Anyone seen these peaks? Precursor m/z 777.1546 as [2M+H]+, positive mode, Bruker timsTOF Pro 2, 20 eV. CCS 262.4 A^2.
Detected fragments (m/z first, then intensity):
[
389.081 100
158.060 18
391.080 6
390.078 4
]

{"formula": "C18H16N2O6S", "smiles": "COc1ccc(C(=O)OCc2ncc(-c3ccccc3)o2)cc1S(N)(=O)=O"}
